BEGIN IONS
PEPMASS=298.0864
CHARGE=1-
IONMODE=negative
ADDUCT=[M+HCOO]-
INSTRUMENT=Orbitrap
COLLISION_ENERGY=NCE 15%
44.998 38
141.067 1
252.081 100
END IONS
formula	C11H15N3O2S
groups	amide; lactam; thiazole
smiles	Cc1ncsc1CNC(=O)C1CCNC(=O)C1
